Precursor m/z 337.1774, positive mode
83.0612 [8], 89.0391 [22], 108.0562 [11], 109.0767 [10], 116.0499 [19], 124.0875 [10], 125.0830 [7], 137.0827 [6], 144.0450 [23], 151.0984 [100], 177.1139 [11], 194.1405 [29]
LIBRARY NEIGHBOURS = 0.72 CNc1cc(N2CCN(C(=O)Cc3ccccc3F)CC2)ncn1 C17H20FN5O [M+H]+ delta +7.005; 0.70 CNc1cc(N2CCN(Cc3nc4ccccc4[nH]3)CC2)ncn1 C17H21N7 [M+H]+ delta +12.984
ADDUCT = [M+H]+
CANDIDATE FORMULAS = C18H20N6O (+0.8 ppm), C23H22F2 (+3.5 ppm), C10H24F4N6S (-5.4 ppm), C14H25F5O3 (-6.7 ppm), C18H25FN2OS (+8.8 ppm); 42 CHNOPSFCl formulas within 10 ppm
FORMULA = C18H20N6O
FRAGMENTS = 194.1405 C9H16N5+, 151.0984 C7H11N4+, 144.0450 C9H6NO+
SMILES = C(=O)(c1cc2ccccc2[nH]1)N1CCN(c2cc(C)nc(N)n2)CC1
NAME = 4-[4-(1H-indole-2-carbonyl)piperazin-1-yl]-6-methylpyrimidin-2-amine
INSTRUMENT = Bruker timsTOF Pro 2
COLLISION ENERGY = 60 eV
CCS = 189.2
